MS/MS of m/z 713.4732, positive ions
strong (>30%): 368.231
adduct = [2M+Na]+
neutral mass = 345.2416
formula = C20H31N3O2
instrument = Bruker timsTOF Pro 2
collision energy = 40 eV
ccs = 280.3
